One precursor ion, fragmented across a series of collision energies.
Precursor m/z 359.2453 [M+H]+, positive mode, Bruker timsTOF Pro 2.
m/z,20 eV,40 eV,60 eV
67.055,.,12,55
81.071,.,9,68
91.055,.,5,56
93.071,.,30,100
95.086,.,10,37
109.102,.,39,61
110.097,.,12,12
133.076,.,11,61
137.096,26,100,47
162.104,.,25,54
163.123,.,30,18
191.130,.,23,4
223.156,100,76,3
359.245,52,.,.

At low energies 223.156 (C11H19N4O+) dominates the spectrum; 93.071 (C7H9+) does so at high energies.
{"fragments": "223.156 C11H19N4O+, 191.130 C10H15N4+, 162.104 C9H12N3+, 137.096 C9H13O+, 133.076 C8H9N2+, 110.097 C7H12N+, 109.102 C8H13+, 95.086 C7H11+", "formula": "C20H30N4O2", "smiles": "COCc1n[nH]c(C2CN(C(=O)C=C3CCC(C)CC3)CC2C2CC2)n1"}
